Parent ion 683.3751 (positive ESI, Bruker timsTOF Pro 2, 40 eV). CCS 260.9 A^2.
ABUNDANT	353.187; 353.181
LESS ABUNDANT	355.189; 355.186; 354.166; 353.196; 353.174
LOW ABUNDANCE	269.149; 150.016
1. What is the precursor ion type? [2M+Na]+
2. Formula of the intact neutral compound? C19H26N2O3
3. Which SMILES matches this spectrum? CC1CC(C(=O)NCCc2ccc(OCC(=O)NC3CC3)cc2)C1
